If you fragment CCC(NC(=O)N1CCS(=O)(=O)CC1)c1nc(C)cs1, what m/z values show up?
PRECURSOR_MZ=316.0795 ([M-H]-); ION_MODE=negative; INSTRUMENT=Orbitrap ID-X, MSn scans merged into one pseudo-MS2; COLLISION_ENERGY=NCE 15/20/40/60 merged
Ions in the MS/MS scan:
| m/z | rel. int. |
|---|---|
| 63.9623 | 100 |
| 134.0277 | 48 |
| 64.9702 | 10 |
| 98.0069 | 9 |
| 316.0795 | 8 |
| 198.0702 | 3 |
| 41.9983 | 2 |
| 224.0859 | 2 |
| 181.0439 | 2 |
